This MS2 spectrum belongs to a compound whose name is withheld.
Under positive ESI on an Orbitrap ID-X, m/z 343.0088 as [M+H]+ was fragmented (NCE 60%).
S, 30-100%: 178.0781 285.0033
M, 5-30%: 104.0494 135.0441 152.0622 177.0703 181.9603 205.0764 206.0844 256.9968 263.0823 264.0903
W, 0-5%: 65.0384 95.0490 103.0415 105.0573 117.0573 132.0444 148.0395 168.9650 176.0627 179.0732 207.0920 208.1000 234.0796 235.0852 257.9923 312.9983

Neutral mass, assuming [M+H]+: 343.0088 - 1.0073 = 342.0015 Da.
Allowing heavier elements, C16H11BrN2O2 fits at +3.3 ppm (RDBE 12).
Fragment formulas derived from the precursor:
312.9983 C15H10BrN2O+, loss of formaldehyde (CH2O)
285.0033 C14H10BrN2+, loss of C2H2O2
264.0903 C16H12N2O2+, loss of a bromine radical (Br)
263.0823 C16H11N2O2+, loss of hydrogen bromide (BrH)
234.0796 C15H10N2O+, loss of CH2BrO
206.0844 C14H10N2+, loss of C2H2BrO2
205.0764 C14H9N2+, loss of C2H3BrO2
Substructures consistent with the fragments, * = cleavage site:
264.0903 *c1cccc(-c2cc(-c3ccc4c(c3)OCO4)[nH]n2)c1
263.0823 *c1cccc(-c2cc(-c3ccc4c(c3)OCO4)[nH]n2)c1
Candidate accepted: Brc1cccc(-c2cc(-c3ccc4c(c3)OCO4)[nH]n2)c1, C16H11BrN2O2.
